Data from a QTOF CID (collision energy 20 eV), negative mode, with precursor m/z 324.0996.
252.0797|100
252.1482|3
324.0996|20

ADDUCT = [M-H]-
CANDIDATE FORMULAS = C7H19ClF3N7S (+1.7 ppm), C20H14F3N (-2.9 ppm), C16H20ClNO4 (-3.7 ppm), C15H12FN7O (-5.7 ppm), C18H16FN3S (+6.1 ppm); 56 CHNOPSFCl formulas within 10 ppm
FORMULA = C16H20ClNO4
FRAGMENTS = 252.0797 C13H15ClNO2-
SMILES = Cc1ccc(C(=O)N(CCC(=O)O)C2CCOCC2)cc1Cl
